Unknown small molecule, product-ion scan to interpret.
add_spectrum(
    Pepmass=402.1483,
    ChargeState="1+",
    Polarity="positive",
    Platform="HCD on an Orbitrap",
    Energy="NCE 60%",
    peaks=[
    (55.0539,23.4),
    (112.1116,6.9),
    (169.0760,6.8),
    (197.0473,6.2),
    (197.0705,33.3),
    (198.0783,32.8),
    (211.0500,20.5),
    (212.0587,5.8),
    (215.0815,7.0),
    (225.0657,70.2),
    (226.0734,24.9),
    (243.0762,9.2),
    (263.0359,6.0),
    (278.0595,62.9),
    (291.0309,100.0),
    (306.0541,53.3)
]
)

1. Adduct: [M+H]+
2. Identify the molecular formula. C20H23N3O4S
3. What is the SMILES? CN1C(=O)c2cc(S(=O)(=O)NC3CCCCCC3)ccc2Oc2cccnc21
